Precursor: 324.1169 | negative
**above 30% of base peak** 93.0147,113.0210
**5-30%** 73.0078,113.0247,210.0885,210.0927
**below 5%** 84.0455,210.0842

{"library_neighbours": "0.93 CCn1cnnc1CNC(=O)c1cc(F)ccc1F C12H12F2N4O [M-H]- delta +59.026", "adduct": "[M-H]-", "neutral_mass": "325.1238", "formula": "C15H17F2N3O3", "fragments": "210.0885 C9H12N3O3-, 113.0210 C6H3F2-, 93.0147 C6H2F-, 84.0455 C4H6NO-, 73.0078 C6H-", "smiles": "O=C1CN(C(=O)CCCNC(=O)c2ccc(F)cc2F)CCN1", "instrument": "Bruker timsTOF Pro 2", "collision_energy": "40 eV", "ccs": "172.3"}
